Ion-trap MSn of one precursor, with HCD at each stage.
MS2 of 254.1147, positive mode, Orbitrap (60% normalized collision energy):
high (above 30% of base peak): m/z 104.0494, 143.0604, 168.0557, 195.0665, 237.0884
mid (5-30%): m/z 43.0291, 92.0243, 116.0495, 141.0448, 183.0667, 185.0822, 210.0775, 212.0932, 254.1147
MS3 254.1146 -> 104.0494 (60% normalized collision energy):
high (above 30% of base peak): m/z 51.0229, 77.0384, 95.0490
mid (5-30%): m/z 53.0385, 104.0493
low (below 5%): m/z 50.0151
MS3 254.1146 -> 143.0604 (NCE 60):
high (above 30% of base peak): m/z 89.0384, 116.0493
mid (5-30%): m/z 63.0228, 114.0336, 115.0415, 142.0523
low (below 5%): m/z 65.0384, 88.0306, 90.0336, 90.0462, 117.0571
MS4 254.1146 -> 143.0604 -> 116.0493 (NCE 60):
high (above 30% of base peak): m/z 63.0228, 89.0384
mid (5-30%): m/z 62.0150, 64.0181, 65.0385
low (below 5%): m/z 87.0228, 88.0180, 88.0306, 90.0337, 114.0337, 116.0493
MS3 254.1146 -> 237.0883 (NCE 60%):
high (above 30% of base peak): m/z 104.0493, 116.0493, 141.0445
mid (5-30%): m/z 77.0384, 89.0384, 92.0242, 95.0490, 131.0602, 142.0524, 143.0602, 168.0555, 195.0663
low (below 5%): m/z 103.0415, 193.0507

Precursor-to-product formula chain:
C12H12N7+ -(H3N)-> C12H9N6+
ADDUCT	[M+H]+
FORMULA	C12H11N7
CLASS	Pteridines and derivatives
SMILES	Nc1nc(N)c2nc(-c3ccccc3)c(N)nc2n1
NAME	triamterene
